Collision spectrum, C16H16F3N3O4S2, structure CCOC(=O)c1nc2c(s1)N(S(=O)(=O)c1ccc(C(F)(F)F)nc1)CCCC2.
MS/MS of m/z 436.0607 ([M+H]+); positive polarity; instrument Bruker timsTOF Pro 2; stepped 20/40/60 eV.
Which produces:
mz               INTENSITY (%)    Ion
==================================================
94.065           6
108.068          3
109.993          13               C4H2N2S+
119.061          6
124.009          10               C5H4N2S+
125.030          56               C6H7NS+
127.025          3
137.017          5                C6H5N2S+
151.033          18               C7H7N2S+
152.004          4                C6H4N2OS+
152.041          56
154.036          3
180.036          74
182.032          4
198.047          3
226.077          8
390.020          86               C14H11F3N3O3S2+
392.017          11
408.030          3                C14H13F3N3O4S2+
436.062          100              C16H17F3N3O4S2+
Ion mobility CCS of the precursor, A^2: 194.1
